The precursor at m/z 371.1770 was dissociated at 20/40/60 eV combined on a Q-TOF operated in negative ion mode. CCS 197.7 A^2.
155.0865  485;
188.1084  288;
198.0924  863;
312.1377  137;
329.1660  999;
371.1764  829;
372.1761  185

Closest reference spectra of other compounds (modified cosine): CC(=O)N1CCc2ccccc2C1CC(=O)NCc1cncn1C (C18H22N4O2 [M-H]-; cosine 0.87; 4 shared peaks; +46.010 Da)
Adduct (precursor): [M-H]-
What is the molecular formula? C24H24N2O2
Structure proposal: c1cc(CNC(=O)CC2c3ccccc3CCN2C(C)=O)cc2ccccc12
